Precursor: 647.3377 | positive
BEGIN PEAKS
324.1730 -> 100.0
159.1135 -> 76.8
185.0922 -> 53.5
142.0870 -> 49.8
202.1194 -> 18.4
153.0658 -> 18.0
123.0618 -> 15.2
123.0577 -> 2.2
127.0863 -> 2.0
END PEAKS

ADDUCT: [2M+H]+
FORMULA: C16H22FN3O3
FRAGMENTS: 185.0922 C8H13N2O3+; 159.1135 C7H15N2O2+; 142.0870 C7H12NO2+
GROUPS: methoxy; urea; carbamate; benzene ring; piperidine; aryl fluoride
SMILES: COC(=O)N1CCCC(NC(=O)NC(C)c2ccc(F)cc2)C1
INSTRUMENT: Bruker timsTOF Pro 2
COLLISION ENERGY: 20/40/60 eV combined
CCS: 241.3
